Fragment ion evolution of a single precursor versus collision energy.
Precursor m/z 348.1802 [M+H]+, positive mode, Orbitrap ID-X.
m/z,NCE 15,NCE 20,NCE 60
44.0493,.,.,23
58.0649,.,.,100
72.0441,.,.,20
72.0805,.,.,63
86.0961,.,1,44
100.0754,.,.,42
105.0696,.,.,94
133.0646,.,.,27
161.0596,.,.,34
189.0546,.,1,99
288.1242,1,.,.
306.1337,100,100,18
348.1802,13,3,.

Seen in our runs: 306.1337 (C16H20NO5+) tops the low-energy scan, 58.0649 (C3H8N+) tops the high-energy scan.
Formula: C19H25NO5
Smiles: c1(OCC(=O)N(CC)CC)ccc2oc(C)c(C(=O)OC(C)C)c2c1
